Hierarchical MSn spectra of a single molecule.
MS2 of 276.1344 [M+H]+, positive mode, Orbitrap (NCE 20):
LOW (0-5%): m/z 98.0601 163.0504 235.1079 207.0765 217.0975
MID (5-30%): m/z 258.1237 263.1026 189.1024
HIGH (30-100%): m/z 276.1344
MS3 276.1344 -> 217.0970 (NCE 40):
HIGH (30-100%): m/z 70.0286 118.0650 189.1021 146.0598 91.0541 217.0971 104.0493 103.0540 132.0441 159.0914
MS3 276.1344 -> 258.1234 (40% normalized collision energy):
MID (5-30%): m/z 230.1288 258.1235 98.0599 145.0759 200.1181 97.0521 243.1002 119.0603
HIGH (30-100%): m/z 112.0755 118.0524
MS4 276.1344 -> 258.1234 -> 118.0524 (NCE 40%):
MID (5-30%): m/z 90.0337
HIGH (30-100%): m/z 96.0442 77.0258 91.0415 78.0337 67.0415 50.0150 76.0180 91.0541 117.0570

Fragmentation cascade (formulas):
C14H18N3O3+ -(C2H5NO)-> C12H13N2O2+
C14H18N3O3+ -(H2O)-> C14H16N3O2+ -(C7H10NO2)-> C7H6N2+
{"formula": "C14H17N3O3", "smiles": "CNC(=O)c1ccc(C(=O)N2CCOCC23CC3)cn1", "name": "N-methyl-5-{7-oxa-4-azaspiro[2.5]octane-4-carbonyl}pyridine-2-carboxamide"}
